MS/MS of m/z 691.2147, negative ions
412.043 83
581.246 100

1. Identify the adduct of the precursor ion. [M+HCOO]-
2. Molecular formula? C30H39ClN6O4S2
3. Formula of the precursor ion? C31H40ClN6O6S2-
4. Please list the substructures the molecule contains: primary amine, sulfonamide, benzene ring, pyrimidine, aryl chloride
5. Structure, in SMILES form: CNc1nccc(CN(C2CCC(N)CC2)S(=O)(=O)c2ccc(S(=O)(=O)N(Cc3ccc(Cl)cc3)C3CCCC3)cc2)n1
6. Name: Deltasonamide 2
7. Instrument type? Orbitrap ID-X
8. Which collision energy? NCE 20
